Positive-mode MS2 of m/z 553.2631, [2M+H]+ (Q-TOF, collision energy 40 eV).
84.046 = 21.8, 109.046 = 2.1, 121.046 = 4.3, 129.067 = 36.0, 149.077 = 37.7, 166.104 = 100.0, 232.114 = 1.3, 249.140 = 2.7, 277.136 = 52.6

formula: C15H17FN2O2
fragments: 129.067 C5H9N2O2+; 84.046 C4H6NO+
name: N-{[1-(4-fluorophenyl)cyclopropyl]methyl}-5-oxopyrrolidine-2-carboxamide
smiles: O=C1CCC(C(=O)NCC2(c3ccc(F)cc3)CC2)N1
